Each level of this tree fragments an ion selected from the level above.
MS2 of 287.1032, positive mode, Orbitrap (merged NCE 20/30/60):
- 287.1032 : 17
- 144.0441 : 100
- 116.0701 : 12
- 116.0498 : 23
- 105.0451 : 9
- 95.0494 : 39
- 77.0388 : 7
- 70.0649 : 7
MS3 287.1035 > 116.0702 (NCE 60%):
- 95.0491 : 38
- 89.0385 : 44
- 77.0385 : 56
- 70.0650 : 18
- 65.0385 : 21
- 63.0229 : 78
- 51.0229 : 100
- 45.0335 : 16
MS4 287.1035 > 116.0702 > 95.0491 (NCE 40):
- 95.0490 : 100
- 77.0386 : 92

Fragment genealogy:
C15H15N2O4+ -(C10H5NO2)-> C5H10NO2+
adduct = [M+H]+
formula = C15H14N2O4
smiles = O=C(O)C1CCN(C(=O)c2cc(-c3ccccc3)no2)C1
name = 1-(3-phenyl-1,2-oxazole-5-carbonyl)pyrrolidine-3-carboxylic acid
